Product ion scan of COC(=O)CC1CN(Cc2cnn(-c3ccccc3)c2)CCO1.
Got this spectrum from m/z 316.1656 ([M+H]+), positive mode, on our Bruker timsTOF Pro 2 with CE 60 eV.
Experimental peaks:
strong (>30%): 77.0395 103.0546 104.0499 117.0579 128.0500 130.0655 142.0528 157.0765
medium (5-30%): 90.0453 101.0396 113.0390 118.0547 140.0495 155.0611 156.0685
weak (<5%): 89.0392 102.0344 116.0485 119.0603
